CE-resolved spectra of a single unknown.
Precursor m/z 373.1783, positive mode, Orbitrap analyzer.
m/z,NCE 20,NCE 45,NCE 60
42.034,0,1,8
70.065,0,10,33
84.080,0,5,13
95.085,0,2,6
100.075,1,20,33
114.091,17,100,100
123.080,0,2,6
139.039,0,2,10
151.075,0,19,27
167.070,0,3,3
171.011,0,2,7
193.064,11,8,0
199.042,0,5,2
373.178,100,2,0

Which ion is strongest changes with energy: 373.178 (C17H29N2O5S+) at the low end, 114.091 (C6H12NO+) at the high end.
Question: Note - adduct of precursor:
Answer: [M+H]+
Question: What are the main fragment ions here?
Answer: 193.064 C6H13N2O3S+, 151.075 C9H11O2+, 114.091 C6H12NO+, 100.075 C5H10NO+, 84.080 C5H10N+, 70.065 C4H8N+
Question: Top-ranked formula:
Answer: C17H28N2O5S
Question: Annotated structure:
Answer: CCOc1cc(S(=O)(=O)NCCN2CCOCC2)c(OCC)cc1C
